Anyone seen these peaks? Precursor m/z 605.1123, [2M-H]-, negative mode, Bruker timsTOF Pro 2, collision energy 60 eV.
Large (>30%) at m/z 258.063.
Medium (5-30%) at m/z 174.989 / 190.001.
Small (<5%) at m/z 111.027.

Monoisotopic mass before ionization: 303.0599
Which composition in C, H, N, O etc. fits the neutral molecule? C12H17NO4S2
What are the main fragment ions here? 258.063 C11H16NO2S2-; 190.001 C6H8NO2S2-; 174.989 C6H7O2S2-; 111.027 C6H7S-
SMILES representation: CCc1ccc(S(=O)(=O)N2CC(C)C(C(=O)O)C2)s1
